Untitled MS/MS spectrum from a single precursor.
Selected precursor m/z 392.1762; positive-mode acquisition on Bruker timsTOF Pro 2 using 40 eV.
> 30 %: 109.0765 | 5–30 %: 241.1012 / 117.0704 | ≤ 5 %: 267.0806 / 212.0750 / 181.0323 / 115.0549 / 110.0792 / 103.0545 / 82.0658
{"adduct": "[M+H]+", "formula": "C18H25N5O3S", "groups": "sulfonamide; urea; benzene ring; pyrazole", "name": "5-(dimethylsulfamoyl)-N-[1-(1-methyl-1H-pyrazol-3-yl)ethyl]-1,2,3,4-tetrahydroisoquinoline-2-carboxamide", "smiles": "CC(NC(=O)N1CCc2c(cccc2S(=O)(=O)N(C)C)C1)c1ccn(C)n1"}
